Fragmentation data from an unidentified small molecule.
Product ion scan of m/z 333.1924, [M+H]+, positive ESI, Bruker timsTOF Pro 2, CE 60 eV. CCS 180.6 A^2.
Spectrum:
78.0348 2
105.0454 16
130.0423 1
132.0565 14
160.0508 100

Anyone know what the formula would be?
C17H24N4O3
Can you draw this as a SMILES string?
Cc1ccn2ncc(C(=O)NCC(C)(C)C3(O)CCOCC3)c2n1
